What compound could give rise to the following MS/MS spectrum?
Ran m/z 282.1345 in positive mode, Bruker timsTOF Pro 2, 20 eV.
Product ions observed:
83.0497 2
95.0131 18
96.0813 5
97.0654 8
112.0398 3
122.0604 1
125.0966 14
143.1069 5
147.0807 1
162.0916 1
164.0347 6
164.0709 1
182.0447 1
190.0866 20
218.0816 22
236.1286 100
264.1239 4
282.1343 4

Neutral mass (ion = [M+H]+): 282.1345 - 1.0073 = 281.1272 Da.
Against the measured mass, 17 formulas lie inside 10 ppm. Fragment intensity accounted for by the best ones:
C14H19NO5 +3.2 ppm, 90%
C12H21F2NO2S +4.0 ppm, 80%
C9H20ClN5O3 +6.2 ppm, 75%
C8H20N5O4P +6.9 ppm, 87%
C9H17F2N5O3 -9.7 ppm, 85%
Consensus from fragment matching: C14H19NO5 (+3.2 ppm error, RDBE 6).
Assigned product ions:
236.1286 C13H18NO3+, loss of formic acid (or H2O + CO) (CH2O2)
218.0816 C12H12NO3+, loss of C2H8O2
190.0866 C11H12NO2+, loss of C3H8O3
125.0966 C8H13O+, loss of C6H7NO4
95.0131 C5H3O2+, loss of C9H17NO3
Fragment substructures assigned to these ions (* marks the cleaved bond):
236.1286 *C1(NC(=O)c2ccco2)CC(OCC)C1(C)C
218.0816 *C(=O)C1(NC(=O)c2ccco2)CC(*)C1(C)C
190.0866 *C1CC(*)(NC(=O)c2ccco2)C1(C)C
125.0966 *C1(*)CC(OCC)C1(C)C
Confirmed: CCOC1CC(NC(=O)c2ccco2)(C(=O)O)C1(C)C (C14H19NO5).
